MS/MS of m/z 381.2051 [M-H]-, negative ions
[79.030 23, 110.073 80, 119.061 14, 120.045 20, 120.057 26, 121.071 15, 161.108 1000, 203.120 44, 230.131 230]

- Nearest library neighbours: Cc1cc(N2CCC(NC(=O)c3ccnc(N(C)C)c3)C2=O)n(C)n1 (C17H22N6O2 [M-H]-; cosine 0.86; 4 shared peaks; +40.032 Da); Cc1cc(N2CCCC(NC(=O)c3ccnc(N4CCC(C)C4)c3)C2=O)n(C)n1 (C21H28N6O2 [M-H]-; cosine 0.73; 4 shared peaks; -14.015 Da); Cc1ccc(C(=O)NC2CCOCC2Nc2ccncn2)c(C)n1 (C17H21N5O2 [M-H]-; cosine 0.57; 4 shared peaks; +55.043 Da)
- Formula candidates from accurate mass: C18H39O2PS2 (-1.4 ppm), C20H26N6O2 (+1.7 ppm), C25H28F2O (+4.1 ppm), C15H32FN4O4P (-5.6 ppm), C20H31FN2O2S (+8.8 ppm); 54 CHNOPSFCl formulas within 10 ppm
- What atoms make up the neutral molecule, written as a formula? C20H26N6O2
- Molecular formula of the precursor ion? C20H25N6O2-
- Which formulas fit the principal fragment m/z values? 230.131 C13H16N3O-, 203.120 C12H15N2O-, 161.108 C10H13N2-, 110.073 C5H8N3-
- Top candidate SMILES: Cc1cc(N2CCC(NC(=O)c3ccnc(N4CCC(C)C4)c3)C2=O)n(C)n1
- Structure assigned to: N-[1-(1,3-dimethyl-1H-pyrazol-5-yl)-2-oxopyrrolidin-3-yl]-2-(3-methylpyrrolidin-1-yl)pyridine-4-carboxamide
- Instrument: Bruker timsTOF Pro 2
- Energy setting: 60 eV
- CCS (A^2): 206.5
